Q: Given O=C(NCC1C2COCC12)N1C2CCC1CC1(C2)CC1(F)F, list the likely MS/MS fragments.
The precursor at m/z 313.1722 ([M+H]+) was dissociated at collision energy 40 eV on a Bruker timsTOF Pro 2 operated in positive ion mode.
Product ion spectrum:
strong (>30%): 91.055 93.071 109.045 [C7H6F+] 113.077 [C7H10F+] 117.071 132.081 137.077 [C9H10F+] 200.089 [C10H12F2NO+]
